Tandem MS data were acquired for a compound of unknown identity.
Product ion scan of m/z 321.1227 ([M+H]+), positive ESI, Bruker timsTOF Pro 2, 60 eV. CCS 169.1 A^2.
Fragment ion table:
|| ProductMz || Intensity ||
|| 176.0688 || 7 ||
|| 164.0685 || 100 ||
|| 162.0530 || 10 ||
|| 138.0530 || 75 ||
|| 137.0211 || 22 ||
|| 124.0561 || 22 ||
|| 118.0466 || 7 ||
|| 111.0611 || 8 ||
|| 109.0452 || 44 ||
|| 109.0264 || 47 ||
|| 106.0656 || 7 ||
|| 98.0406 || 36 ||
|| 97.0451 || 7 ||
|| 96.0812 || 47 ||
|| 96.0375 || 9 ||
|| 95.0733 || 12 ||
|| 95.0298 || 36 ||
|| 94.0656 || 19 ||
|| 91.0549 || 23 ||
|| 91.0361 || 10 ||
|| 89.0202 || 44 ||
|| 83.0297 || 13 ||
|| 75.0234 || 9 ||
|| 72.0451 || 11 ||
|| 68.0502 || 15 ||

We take [M+H]+, so the intact neutral weighs 321.1227 - 1.0073 = 320.1154 Da.
Accurate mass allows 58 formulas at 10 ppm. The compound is C14H16F4N2O2 (+2.0 ppm, 6 rings plus double bonds).
Subformula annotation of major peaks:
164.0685 C7H9F3N+, loss of C7H8FNO2
138.0530 C5H7F3N+, loss of C9H10FNO2
137.0211 C5H4F3O+, loss of C9H13FN2O
124.0561 C7H7FN+, loss of C7H10F3NO2
109.0452 C7H6F+, loss of C7H11F3N2O2; fluorobenzyl
109.0264 C4H4F3+, loss of C10H13FN2O2
89.0202 C4H3F2+, loss of C10H14F2N2O2
83.0297 C5H4F+, loss of C9H13F3N2O2
68.0502 C4H6N+, loss of C10H11F4NO2
Taken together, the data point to NC(=O)C1CN(CCOc2ccc(F)cc2)CC1C(F)(F)F (C14H16F4N2O2).
